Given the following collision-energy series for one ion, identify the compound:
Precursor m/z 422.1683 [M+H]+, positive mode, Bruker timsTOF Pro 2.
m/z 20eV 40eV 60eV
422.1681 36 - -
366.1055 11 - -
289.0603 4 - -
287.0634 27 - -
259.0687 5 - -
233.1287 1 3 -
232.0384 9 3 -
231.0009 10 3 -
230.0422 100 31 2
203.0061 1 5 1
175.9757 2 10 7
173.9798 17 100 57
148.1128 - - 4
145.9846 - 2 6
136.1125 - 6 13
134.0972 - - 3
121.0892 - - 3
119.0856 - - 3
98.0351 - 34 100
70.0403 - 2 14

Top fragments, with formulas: 366.1055 C15H20N5O2S2+, 230.0422 C8H12N3OS2+, 173.9798 C4H4N3OS2+, 136.1125 C9H14N+. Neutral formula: C19H27N5O2S2. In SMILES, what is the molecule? Cc1cc(C)c(NC(=O)CNC(=O)CSc2nnc(NC(C)(C)C)s2)c(C)c1.
